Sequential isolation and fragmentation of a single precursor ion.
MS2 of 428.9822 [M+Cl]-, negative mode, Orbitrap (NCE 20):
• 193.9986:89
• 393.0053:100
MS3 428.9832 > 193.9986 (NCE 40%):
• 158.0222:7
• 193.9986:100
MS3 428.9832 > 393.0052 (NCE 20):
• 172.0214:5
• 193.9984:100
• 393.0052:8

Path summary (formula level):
C15H8Cl2F5N2O3- -(C8H4ClF2NO3)-> C7H4ClF3N-
C15H8Cl2F5N2O3- -(ClH)-> C15H7ClF5N2O3-
Question: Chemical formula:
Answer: C15H8ClF5N2O3
Question: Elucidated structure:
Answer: O=C(Nc1ccc2c(c1)OC(F)(F)O2)Nc1ccc(Cl)c(C(F)(F)F)c1
